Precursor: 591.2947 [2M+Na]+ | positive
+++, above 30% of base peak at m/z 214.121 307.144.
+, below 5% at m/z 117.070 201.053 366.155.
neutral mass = 284.1525
formula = C17H20N2O2
fragments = 214.121 C12H17NNaO+
smiles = O=C(c1ccc[nH]1)N(CCc1ccccc1)C1CCOC1
instrument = Bruker timsTOF Pro 2
collision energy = 60 eV
ccs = 238.2
